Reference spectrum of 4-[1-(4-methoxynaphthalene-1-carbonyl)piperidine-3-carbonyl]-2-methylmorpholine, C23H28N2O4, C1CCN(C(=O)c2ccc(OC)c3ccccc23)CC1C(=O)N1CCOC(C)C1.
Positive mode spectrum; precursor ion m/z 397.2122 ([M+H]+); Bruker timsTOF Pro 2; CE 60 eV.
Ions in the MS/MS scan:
+ (below 5%): [170.037]
++ (5-30%): [114.047	128.062	129.069]
+++ (above 30% of base peak): [127.055	142.042	157.065	185.060]
CCS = 198.9
